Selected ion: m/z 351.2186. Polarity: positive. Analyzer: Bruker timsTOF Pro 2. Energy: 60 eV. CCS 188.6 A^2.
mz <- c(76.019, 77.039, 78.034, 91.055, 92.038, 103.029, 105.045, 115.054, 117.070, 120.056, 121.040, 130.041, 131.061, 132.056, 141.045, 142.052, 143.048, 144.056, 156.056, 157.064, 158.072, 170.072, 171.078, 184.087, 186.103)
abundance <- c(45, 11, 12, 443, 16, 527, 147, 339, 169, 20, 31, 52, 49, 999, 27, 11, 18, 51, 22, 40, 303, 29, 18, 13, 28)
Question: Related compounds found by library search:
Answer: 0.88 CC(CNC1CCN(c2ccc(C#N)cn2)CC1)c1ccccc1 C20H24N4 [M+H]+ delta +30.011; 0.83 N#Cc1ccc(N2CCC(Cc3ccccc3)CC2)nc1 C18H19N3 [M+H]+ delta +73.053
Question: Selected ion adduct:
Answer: [M+H]+
Question: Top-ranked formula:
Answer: C21H26N4O
Question: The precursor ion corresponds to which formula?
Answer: C21H27N4O+
Question: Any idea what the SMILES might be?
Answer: COC(c1ccccc1)C(C)NC1CCN(c2ccc(C#N)cn2)CC1
